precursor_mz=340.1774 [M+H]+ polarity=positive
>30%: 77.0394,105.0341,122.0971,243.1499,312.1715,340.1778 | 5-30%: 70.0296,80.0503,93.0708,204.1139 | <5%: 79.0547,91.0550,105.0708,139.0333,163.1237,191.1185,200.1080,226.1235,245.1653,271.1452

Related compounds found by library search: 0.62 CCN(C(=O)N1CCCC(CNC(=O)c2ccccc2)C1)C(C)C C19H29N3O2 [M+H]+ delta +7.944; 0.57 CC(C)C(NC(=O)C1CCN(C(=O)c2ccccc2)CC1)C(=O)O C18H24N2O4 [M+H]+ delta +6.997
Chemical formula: C18H21N5O2
Can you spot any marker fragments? 105.0341 = benzoyl; 77.0394 = phenyl
Structure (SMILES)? O=C(c1ccccc1)N1CCC2(CCN(C(=O)c3c[nH]nn3)CC2)C1
MS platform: Bruker timsTOF Pro 2
CE: stepped 20/40/60 eV
Collision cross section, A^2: 179.7
